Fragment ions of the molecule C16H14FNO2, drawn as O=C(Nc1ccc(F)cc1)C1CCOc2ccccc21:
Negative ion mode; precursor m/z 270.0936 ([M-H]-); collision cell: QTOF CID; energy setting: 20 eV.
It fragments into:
strong (>30%): 110.042 [C6H5FN-] 133.067 159.045 [C10H7O2-] 270.094 [C16H13FNO2-]
